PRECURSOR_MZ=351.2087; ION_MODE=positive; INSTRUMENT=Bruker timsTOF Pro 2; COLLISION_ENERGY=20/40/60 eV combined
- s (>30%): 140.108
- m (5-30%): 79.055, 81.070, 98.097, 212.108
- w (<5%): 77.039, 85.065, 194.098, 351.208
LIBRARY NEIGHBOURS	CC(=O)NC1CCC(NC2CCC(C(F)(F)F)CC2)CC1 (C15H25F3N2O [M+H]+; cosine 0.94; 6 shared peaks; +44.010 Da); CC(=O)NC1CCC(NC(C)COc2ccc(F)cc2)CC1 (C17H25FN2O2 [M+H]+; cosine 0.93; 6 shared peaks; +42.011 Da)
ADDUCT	[M+H]+
NEUTRAL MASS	350.2006
FORMULA	C19H27FN2O3
SMILES	CC(=O)NC1CCC(Nc2cc(F)ccc2OCC2CCCO2)CC1
